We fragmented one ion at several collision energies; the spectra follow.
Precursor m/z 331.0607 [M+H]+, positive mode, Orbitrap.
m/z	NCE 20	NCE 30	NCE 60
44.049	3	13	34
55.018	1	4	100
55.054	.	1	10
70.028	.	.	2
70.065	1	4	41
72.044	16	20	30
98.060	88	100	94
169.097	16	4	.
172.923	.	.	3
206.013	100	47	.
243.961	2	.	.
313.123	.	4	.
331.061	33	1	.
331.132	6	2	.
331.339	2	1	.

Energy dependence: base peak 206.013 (C8H10Cl2NO+) at low CE -> 55.018 (C3H3O+) at high CE.
What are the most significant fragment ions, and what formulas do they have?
206.013 C8H10Cl2NO+, 169.097 C8H13N2O2+, 98.060 C5H8NO+, 72.044 C3H6NO+, 70.065 C4H8N+, 55.054 C4H7+, 55.018 C3H3O+, 44.049 C2H6N+
Neutral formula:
C14H16Cl2N2O3
Predicted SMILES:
C(CNC(=O)C1CCCC(=O)N1)Oc1cccc(Cl)c1Cl
